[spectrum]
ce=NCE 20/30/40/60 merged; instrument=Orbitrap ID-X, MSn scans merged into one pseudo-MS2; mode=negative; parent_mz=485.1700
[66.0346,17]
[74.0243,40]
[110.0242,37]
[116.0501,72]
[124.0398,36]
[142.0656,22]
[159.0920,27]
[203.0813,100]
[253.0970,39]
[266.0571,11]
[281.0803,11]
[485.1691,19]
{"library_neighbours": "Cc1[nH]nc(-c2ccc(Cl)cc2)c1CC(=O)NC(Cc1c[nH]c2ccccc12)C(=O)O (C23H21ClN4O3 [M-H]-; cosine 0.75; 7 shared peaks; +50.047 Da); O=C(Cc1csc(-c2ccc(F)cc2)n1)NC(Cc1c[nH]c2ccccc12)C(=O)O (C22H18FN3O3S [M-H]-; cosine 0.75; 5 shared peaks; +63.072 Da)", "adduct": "[M-H]-", "formula": "C28H26N2O6", "class": "Phenylpropanoids and polyketides / Coumarins and derivatives", "smiles": "c12cc3c(C)c(C)oc3cc1oc(=O)c(CCC(=O)NC(Cc1c[nH]c3ccccc13)C(=O)O)c2C", "name": "EiM07-28450"}
